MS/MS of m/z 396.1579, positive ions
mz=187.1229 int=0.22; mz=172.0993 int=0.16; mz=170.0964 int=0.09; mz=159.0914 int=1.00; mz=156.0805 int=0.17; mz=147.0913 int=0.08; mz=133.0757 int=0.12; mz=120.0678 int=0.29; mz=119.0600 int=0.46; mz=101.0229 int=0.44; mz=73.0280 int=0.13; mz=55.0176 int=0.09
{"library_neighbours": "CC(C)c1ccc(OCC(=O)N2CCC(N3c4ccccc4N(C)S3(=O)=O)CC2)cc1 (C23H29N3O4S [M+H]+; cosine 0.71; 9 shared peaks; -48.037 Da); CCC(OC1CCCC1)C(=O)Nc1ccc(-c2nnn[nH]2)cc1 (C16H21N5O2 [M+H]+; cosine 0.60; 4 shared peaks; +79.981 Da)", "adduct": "[M+H]+", "candidate_formulas": "C19H26FN3OS2 (+1.2 ppm), C18H25N3O5S (-2.2 ppm), C17H28F2NO3PS (+2.7 ppm); 60 CHNOPSFCl formulas within 5 ppm", "formula": "C18H25N3O5S", "precursor_ion": "C18H26N3O5S+", "smiles": "CCOC(=O)CCC(=O)N1CCC(N2c3ccccc3N(C)S2(=O)=O)CC1", "instrument": "Orbitrap ID-X", "collision_energy": "60% (normalized)"}
